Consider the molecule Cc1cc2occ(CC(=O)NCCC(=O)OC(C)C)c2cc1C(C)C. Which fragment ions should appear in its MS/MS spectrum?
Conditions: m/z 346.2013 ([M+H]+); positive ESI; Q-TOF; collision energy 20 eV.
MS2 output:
m=346.202 h=0.08 "C20H28NO4+",
m=304.155 h=0.51 "C17H22NO4+",
m=286.145 h=1.00 "C17H20NO3+",
m=262.108 h=0.33 "C14H16NO4+",
m=244.134 h=0.30 "C15H18NO2+",
m=244.098 h=0.27 "C14H14NO3+",
m=215.107 h=0.09 "C14H15O2+",
m=202.087 h=0.07 "C12H12NO2+",
m=187.112 h=0.08 "C13H15O+",
m=90.056 h=0.09 "C3H8NO2+"
